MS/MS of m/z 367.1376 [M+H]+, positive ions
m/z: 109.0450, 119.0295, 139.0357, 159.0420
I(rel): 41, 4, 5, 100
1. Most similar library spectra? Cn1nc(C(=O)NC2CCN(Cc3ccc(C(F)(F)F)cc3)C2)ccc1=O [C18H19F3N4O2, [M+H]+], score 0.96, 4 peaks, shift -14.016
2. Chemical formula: C17H17F3N4O2
3. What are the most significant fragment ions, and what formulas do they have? 159.0420 C8H6F3+, 139.0357 C8H5F2+, 109.0450 C7H6F+
4. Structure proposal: O=C(NC1CCN(Cc2ccc(C(F)(F)F)cc2)C1)c1ccc(=O)[nH]n1
5. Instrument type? Bruker timsTOF Pro 2
6. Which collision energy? 60 eV
7. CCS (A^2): 188.8
